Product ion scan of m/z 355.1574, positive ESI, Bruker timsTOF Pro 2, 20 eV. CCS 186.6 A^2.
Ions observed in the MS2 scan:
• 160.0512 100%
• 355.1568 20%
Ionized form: [M+H]+. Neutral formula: C19H19FN4O2. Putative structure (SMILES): Cc1ccn2ncc(C(=O)N3CCC(Oc4ccc(F)cc4)CC3)c2n1.
